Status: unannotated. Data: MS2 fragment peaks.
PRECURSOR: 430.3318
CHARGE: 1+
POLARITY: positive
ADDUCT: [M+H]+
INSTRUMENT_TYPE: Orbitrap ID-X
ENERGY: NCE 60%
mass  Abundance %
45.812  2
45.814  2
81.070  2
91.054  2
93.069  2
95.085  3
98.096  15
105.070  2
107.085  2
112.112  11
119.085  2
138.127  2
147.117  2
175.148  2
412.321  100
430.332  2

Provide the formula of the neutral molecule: C27H43NO3
Propose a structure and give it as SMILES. C12(C)CCC(O)CC1C(=O)CC1C3CCC4C(CN5CC(C)CCC5C4(C)O)C3CC12
